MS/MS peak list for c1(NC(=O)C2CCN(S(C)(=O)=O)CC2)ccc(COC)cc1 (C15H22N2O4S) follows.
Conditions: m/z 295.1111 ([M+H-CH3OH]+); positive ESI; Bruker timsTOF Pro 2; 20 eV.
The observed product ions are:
(106.065 100)
(162.058 43)
(295.112 11)
(190.053 10)
(103.076 7)
(190.085 3)
Collision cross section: 161.6
